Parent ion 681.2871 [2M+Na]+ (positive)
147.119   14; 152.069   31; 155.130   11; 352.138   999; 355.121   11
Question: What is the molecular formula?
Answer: C16H19N5O3
Question: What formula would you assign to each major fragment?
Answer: 352.138 C16H19N5NaO3+, 152.069 C6H11NNaO2+
Question: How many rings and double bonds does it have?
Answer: 10
Question: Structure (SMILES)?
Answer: CN(C)C(=O)COC1CN(C(=O)c2cnn(-c3ccccc3)n2)C1
Question: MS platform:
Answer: Bruker timsTOF Pro 2
Question: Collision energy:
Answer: stepped 20/40/60 eV
Question: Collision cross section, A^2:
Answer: 249.1
